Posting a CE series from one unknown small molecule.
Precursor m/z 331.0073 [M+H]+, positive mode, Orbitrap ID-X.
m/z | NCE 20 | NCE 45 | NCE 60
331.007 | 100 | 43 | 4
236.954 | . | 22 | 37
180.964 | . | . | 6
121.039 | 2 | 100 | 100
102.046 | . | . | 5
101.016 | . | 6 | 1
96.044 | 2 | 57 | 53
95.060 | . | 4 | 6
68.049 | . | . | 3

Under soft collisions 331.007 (C15H12BrN2O2+) leads; under hard collisions 121.039 (C6H5N2O+) leads.
Question: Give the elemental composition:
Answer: C15H11BrN2O2
Question: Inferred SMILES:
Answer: Cc1c(C(=O)Nc2cccnc2)oc2ccc(Br)cc12
Question: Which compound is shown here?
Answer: 5-bromo-3-methyl-N-(3-pyridinyl)-1-benzofuran-2-carboxamide
